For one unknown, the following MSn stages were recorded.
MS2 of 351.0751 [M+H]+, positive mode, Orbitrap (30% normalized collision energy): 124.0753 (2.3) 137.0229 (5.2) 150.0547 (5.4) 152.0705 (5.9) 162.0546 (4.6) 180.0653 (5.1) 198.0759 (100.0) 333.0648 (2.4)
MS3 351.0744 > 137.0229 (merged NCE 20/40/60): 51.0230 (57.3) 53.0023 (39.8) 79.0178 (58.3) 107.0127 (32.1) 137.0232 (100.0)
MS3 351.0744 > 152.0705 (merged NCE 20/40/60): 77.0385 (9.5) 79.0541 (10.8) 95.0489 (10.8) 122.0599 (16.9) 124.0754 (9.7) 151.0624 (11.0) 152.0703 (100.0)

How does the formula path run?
C16H16ClN2O5+ -(C9H11ClN2O2)-> C7H5O3+
C16H16ClN2O5+ -(C8H6ClNO3)-> C8H10NO2+
What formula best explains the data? C16H15ClN2O5
Enter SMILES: O=C(Nc1cc2c(cc1Cl)OCO2)c1coc(C2CCOCC2)n1
